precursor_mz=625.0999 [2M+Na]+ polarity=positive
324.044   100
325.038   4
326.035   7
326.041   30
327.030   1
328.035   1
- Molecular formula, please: C13H16ClNO3S
- How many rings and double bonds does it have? 6
- Which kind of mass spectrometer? Bruker timsTOF Pro 2
- CE: 20 eV
- CCS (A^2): 228.2
